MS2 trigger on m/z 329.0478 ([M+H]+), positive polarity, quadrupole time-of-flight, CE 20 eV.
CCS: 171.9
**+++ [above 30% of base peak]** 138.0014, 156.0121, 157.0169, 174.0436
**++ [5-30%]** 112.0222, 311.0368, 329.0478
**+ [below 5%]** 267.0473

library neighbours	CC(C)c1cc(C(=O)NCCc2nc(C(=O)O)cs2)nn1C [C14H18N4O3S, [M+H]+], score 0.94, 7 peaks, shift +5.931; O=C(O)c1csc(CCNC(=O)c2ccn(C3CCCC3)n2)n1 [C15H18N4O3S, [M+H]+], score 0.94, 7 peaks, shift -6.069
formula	C12H13ClN4O3S
fragments	311.0368 C12H12ClN4O2S+, 174.0436 C6H9ClN3O+, 157.0169 C6H6ClN2O+, 156.0121 C6H6NO2S+, 138.0014 C6H4NOS+
smiles	Cc1c(Cl)c(C(=O)NCCc2nc(C(=O)O)cs2)nn1C
